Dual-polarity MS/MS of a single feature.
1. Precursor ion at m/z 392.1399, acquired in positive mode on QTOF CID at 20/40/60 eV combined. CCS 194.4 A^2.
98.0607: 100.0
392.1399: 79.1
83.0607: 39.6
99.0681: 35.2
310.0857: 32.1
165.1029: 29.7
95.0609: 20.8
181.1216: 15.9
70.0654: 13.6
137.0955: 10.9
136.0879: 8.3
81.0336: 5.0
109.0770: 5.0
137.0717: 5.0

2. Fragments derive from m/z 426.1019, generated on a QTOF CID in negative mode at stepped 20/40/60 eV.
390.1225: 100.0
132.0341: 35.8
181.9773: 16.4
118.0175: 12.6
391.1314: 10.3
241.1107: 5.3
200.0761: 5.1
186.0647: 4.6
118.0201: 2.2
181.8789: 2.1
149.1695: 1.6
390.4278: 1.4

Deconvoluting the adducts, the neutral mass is 391.1326 from 392.1399 as [M+H]+, 391.1325 from 426.1019 as [M+Cl]-.
FORMULA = C17H21N5O4S
FRAGMENTS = from the [M+Cl]- precursor, 391.1314 C17H21N5O4S-; 390.1225 C17H20N5O4S-
SMILES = CCc1noc2ncc(S(=O)(=O)NC3CCCOC3c3cnn(C)c3)cc12
